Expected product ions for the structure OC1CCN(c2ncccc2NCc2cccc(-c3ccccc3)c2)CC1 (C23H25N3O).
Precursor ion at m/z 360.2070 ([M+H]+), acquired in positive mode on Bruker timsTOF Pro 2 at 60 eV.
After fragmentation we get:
121.076 999
152.062 846
165.070 830
167.086 780
157.077 178
134.072 175
100.076 128
120.056 126
148.087 118
174.103 117
93.045 113
132.065 111
